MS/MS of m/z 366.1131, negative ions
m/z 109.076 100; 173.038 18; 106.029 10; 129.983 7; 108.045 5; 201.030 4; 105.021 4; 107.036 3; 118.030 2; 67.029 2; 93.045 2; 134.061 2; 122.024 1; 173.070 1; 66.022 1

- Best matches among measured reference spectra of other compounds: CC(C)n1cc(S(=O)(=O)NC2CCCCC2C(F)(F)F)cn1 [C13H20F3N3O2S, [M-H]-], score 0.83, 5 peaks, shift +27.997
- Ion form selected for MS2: [M-H]-
- Formulas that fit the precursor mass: C16H21N3O5S (+0.5 ppm), C19H26ClNS2 (+2.3 ppm), C20H21N3S2 (+7.3 ppm); 101 CHNOPSFCl formulas within 10 ppm
- From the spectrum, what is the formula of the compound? C16H21N3O5S
- Which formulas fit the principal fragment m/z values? 173.038 C6H9N2O2S-; 109.076 C6H9N2-; 108.045 C6H6NO-; 106.029 C6H4NO-
- SMILES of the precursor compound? CC(C)Oc1ccc(C(=O)O)cc1NS(=O)(=O)c1cnn(C(C)C)c1
- Instrument: Bruker timsTOF Pro 2
- Collision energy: 60 eV
- Collision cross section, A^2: 196.1
